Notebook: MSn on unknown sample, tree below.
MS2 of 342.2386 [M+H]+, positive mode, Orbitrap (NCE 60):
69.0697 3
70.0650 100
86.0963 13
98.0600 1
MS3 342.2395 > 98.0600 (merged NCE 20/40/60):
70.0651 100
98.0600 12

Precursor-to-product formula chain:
C17H32N3O4+ -(C12H24N2O3)-> C5H8NO+
1. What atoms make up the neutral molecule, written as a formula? C17H31N3O4
2. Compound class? Amino acids, peptides, and analogues
3. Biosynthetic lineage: Amino acids and Peptides > Small peptides
4. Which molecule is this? diprotin A
5. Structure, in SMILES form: CCC(C)C(N)C(=O)N1CCCC1C(=O)NC(C(=O)O)C(C)CC
